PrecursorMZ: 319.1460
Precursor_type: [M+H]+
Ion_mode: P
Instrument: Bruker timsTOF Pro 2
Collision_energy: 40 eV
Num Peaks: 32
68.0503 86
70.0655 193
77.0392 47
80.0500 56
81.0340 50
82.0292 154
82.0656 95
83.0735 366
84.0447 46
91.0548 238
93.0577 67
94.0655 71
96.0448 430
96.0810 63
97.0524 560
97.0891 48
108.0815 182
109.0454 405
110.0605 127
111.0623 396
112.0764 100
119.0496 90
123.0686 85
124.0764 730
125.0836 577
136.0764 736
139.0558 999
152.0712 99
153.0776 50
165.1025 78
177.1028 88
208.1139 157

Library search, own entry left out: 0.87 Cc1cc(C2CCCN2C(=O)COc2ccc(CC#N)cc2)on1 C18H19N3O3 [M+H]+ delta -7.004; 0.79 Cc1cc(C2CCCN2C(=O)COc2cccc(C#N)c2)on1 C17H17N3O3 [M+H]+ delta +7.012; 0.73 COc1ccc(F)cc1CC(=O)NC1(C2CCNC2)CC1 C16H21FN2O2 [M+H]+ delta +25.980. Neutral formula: C17H19FN2O3. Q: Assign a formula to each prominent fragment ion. 139.0558 C8H8FO+; 125.0836 C7H11NO+; 97.0524 C5H7NO+. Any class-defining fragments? 109.0454 = fluorobenzyl, 70.0655 = pyrrolinium (proline/pyrrolidine immonium). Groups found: amide, benzene ring, pyrrolidine, aryl fluoride. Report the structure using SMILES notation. Cc1ccc(F)c(OCC(=O)N2CCCC2c2cc(C)no2)c1.
